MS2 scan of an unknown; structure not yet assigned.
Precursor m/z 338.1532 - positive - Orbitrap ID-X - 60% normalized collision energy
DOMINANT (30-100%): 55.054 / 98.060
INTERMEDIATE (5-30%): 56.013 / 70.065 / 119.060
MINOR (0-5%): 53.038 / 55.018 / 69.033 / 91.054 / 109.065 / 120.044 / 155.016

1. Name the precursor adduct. [M+H]+
2. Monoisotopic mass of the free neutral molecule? 337.1460
3. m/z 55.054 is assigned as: C4H7+
4. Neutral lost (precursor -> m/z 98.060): C11H16N2O2S
5. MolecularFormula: C16H23N3O3S
6. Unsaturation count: 7
7. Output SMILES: S(=O)(=O)(c1ccc(C)cc1)N1CCN(C(=O)N2CCCC2)CC1
